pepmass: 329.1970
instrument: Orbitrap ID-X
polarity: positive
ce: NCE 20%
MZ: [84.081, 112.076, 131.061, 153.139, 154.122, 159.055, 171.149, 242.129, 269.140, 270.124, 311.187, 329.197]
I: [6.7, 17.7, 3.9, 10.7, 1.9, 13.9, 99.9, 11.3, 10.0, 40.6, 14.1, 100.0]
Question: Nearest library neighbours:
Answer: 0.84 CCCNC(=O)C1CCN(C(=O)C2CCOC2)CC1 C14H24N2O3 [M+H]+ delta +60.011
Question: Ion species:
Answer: [M+H]+
Question: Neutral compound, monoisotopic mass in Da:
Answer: 328.1899
Question: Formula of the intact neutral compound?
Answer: C18H24N4O2
Question: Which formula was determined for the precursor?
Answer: C18H25N4O2+
Question: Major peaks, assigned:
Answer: 311.187 C18H23N4O+, 270.124 C15H16N3O2+, 269.140 C15H17N4O+, 242.129 C14H16N3O+, 171.149 C9H19N2O+, 159.055 C9H7N2O+, 153.139 C9H17N2+, 112.076 C6H10NO+
Question: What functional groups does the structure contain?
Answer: amide, benzene ring, piperidine, pyrazole
Question: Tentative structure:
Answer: CCCNC(=O)C1CCCN(C(=O)Cc2ccc3cn[nH]c3c2)C1
